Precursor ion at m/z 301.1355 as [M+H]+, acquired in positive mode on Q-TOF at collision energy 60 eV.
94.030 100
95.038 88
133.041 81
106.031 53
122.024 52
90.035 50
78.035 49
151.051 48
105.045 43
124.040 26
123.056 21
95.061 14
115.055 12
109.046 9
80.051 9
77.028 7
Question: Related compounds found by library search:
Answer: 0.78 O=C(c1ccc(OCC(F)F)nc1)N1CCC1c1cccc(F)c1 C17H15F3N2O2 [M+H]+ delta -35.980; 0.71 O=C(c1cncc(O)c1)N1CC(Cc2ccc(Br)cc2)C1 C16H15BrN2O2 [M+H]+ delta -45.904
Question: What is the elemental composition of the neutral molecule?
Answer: C17H17FN2O2
Question: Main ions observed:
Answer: 151.051 C7H7N2O2+, 124.040 C6H6NO2+, 122.024 C6H4NO2+, 115.055 C9H7+, 109.046 C7H6F+
Question: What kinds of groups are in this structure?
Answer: amide, benzene ring, pyridine, aryl fluoride
Question: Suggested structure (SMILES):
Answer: CCOc1ccc(C(=O)N2CCC2c2ccc(F)cc2)cn1
